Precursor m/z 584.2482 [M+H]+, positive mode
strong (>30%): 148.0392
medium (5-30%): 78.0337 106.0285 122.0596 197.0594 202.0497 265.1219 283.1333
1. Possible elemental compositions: C31H37NO10 (-1.4 ppm), C20H47ClN5O6PS2 (+2.6 ppm), C20H48Cl2N7O2PS2 (-2.8 ppm), C21H37F3N9O3PS (-3.5 ppm), C23H43ClF4N3O3PS (+3.7 ppm); 234 CHNOPSFCl formulas within 5 ppm
2. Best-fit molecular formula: C31H37NO10
3. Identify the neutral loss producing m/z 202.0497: C20H30O7
4. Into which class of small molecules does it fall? Steroids and steroid derivatives / Hydroxysteroids
5. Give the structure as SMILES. C1CC(OC(C)=O)C(C)(COC(C)=O)C2CC(OC(C)=O)C3(C)Oc4cc(-c5cccnc5)oc(=O)c4C(O)C3C12C
6. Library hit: Pyripyropene A
7. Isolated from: Aspergillus fumigatus, Neosartorya pseudofischeri and others
8. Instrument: Orbitrap ID-X
9. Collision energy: NCE 60%
